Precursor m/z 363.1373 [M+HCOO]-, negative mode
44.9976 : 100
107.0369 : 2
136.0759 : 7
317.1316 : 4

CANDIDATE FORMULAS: C18H23O3P (+1.9 ppm), C17H22N2O2S (-3.5 ppm), C17H19FN2O3 (+3.5 ppm), C11H21F3N2O5 (-3.6 ppm), C15H21F3N2S (+4.2 ppm); 22 CHNOPSFCl formulas within 5 ppm
FORMULA: C17H22N2O2S
FRAGMENTS: 317.1316 C17H21N2O2S-, 136.0759 C8H10NO-
RDBE: 8
SMILES: CCOc1ccc(NC(=O)NCC(C)(C)c2ccsc2)cc1
INSTRUMENT: Orbitrap ID-X
COLLISION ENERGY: NCE 20%
